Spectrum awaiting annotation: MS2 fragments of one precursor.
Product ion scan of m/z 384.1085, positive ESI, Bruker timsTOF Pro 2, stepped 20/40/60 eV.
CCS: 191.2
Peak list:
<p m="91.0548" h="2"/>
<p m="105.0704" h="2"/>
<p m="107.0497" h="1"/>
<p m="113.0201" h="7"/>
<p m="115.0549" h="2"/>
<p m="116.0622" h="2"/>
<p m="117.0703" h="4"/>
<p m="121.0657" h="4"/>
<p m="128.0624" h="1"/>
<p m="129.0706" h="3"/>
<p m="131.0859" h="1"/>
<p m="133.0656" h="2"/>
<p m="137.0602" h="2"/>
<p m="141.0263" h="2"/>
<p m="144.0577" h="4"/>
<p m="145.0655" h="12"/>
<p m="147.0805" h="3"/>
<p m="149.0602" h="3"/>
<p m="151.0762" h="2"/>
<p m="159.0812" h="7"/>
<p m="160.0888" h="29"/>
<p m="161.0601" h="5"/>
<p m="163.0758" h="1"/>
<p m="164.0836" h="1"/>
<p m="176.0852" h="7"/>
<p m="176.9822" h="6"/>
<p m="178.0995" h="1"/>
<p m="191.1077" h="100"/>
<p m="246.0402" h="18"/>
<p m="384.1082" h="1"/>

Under [M+H]+, neutral M equals 384.1085 - 1.0073 = 383.1012 Da.
formula_candidates=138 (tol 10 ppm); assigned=C18H19F2NO4S; error=+2.4 ppm; rdbe=9
Here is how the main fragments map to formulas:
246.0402 C10H10F2NO2S+, loss of C8H10O2
176.9822 C6H3F2O2S+, loss of C12H17NO2
161.0601 C10H9O2+, loss of C8H11F2NO2S
160.0888 C11H12O+, loss of C7H8F2NO3S
117.0703 C9H9+, loss of C9H11F2NO4S
113.0201 C6H3F2+, loss of C12H17NO4S
Cleavage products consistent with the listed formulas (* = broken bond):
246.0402 *C1CCCN1S(=O)(=O)c1ccc(F)c(F)c1
176.9822 *S(=O)(=O)c1ccc(F)c(F)c1
161.0601 *CC(*)c1ccc(OC)c(OC)c1
113.0201 *c1ccc(F)c(F)c1
Everything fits COc1ccc(C2CCCN2S(=O)(=O)c2ccc(F)c(F)c2)cc1OC, a C18H19F2NO4S molecule.
